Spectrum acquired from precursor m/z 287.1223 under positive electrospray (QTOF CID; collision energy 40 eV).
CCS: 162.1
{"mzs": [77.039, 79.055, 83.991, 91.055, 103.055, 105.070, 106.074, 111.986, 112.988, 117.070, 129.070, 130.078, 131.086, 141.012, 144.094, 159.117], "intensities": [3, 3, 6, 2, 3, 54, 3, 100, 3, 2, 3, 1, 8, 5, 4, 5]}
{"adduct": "[M+H]+", "precursor_ion": "C16H19N2OS+", "formula": "C16H18N2OS", "rdbe": "9", "smiles": "Cc1ccc(CC2CCCN2C(=O)c2cscn2)cc1"}
